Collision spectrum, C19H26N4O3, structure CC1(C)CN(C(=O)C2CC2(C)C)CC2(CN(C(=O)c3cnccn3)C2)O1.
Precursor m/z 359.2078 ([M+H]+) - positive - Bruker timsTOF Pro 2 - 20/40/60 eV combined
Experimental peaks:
**Intense (above 30% of base peak)** 97.0650 [C6H9O+],140.1076 [C8H14NO+],359.2083 [C19H27N4O3+]
**Moderate (5-30%)** 122.0969 [C8H12N+],168.1391 [C10H18NO+],236.1654 [C14H22NO2+],245.1405 [C13H17N4O+],263.1503 [C13H19N4O2+]
CCS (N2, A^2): 185.9
